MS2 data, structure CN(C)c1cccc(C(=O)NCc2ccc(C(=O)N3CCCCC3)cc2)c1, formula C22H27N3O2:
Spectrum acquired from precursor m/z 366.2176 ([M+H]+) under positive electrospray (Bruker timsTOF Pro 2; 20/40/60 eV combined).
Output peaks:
major [over 30%] | 91.054 [C7H7+], 202.123 [C13H16NO+], 281.129 [C17H17N2O2+], 366.218 [C22H28N3O2+]
moderate [5 to 30%] | 84.081 [C5H10N+], 120.081 [C8H10N+], 148.076 [C9H10NO+], 174.129 [C12H16N+]
minor [up to 5%] | 106.067 [C7H8N+], 119.049 [C8H7O+], 163.087 [C9H11N2O+], 201.115 [C13H15NO+]
Ion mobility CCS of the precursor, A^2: 187.2
